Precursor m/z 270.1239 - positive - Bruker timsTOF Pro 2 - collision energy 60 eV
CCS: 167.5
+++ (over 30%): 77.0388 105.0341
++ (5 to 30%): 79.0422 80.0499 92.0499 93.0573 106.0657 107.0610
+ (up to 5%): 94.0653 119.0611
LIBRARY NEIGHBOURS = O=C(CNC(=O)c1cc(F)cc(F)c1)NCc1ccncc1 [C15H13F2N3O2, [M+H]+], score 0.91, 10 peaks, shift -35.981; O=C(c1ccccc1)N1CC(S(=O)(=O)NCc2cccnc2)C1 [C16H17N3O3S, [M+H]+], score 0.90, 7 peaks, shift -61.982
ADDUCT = [M+H]+
CANDIDATE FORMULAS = C15H15N3O2 (+0.7 ppm), C7H19N5O4S (+3.2 ppm), C10H15F4N3O (+5.6 ppm); 20 CHNOPSFCl formulas within 10 ppm
FORMULA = C15H15N3O2
FRAGMENTS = 107.0610 C6H7N2+; 106.0657 C7H8N+; 105.0341 C7H5O+; 80.0499 C5H6N+; 77.0388 C6H5+
SMILES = c1(C(=O)NCC(=O)NCc2ccncc2)ccccc1
